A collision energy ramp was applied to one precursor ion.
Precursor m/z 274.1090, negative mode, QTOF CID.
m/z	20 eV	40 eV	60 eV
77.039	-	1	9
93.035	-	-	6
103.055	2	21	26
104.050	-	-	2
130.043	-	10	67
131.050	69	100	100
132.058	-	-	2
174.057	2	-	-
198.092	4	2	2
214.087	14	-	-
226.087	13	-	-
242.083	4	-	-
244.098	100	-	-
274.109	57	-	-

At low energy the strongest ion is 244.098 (C14H14NO3-), but at high energy 131.050 (C9H7O-) outgrows it.
{"adduct": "[M-H]-", "formula": "C15H17NO4", "smiles": "O=C(NCC1(CO)COC1)C1=Cc2ccccc2OC1"}
